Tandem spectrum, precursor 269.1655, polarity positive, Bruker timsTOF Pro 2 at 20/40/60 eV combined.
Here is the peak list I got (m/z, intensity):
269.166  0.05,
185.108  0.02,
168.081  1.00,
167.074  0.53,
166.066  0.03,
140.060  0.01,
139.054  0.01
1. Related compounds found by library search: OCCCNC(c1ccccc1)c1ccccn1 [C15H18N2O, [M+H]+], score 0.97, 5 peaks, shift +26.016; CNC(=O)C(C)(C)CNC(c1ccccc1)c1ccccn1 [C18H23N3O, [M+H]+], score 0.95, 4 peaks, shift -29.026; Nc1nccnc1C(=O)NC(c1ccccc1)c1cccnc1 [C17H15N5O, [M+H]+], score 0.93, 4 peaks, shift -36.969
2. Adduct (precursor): [M+H]+
3. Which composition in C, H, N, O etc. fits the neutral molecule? C17H20N2O
4. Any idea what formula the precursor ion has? C17H21N2O+
5. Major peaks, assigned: 168.081 C12H10N+; 167.074 C12H9N+; 166.066 C12H8N+
6. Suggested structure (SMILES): CC(C)CC(=O)NC(c1ccccc1)c1ccccn1
